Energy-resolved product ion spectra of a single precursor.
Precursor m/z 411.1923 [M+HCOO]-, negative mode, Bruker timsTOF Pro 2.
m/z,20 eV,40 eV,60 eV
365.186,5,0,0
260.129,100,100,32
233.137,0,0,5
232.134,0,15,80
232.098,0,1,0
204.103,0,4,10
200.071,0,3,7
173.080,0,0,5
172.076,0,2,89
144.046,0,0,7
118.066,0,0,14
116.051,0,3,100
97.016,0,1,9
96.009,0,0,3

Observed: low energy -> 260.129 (C15H18NO3-) base peak; high energy -> 116.051 (C8H6N-) base peak.
FRAGMENTS	260.129 C15H18NO3-, 232.134 C14H18NO2-, 204.103 C12H14NO2-, 172.076 C11H10NO-, 118.066 C8H8N-, 116.051 C8H6N-
FORMULA	C22H26N2O3
SMILES	CC(C)OCc1ccc(CNC(=O)C2CC(=O)N(c3ccccc3)C2)cc1
